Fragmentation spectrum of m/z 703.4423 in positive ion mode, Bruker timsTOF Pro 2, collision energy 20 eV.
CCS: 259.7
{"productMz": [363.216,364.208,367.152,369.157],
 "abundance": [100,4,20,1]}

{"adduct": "[2M+Na]+", "formula": "C20H28N4O", "fragments": "363.216 C20H28N4NaO+"}
